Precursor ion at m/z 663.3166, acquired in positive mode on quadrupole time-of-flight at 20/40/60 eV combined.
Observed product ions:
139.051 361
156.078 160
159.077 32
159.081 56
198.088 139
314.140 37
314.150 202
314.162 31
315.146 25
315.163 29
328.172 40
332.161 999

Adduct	[2M+H]+
Formula	C17H21N3O4
Smiles	O(C)c1cc(C(=O)N2CC(O)CC2c2cccc(OC)c2)nn1C
